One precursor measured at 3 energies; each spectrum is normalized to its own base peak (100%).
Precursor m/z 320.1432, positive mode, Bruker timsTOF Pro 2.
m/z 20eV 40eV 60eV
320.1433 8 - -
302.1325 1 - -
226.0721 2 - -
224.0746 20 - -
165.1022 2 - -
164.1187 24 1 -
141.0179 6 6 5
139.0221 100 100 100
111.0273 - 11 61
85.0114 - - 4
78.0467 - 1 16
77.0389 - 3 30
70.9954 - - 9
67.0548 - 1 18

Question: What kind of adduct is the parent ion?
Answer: [M+H]+
Question: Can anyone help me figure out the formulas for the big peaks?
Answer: 224.0746 C11H14NO2S+; 164.1187 C9H14N3+; 139.0221 C7H7OS+; 111.0273 C6H7S+
Question: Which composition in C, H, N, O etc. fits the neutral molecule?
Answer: C16H21N3O2S
Question: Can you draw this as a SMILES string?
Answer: Cc1cc(C(=O)NC2CCOC2c2cnn(C)c2C)c(C)s1
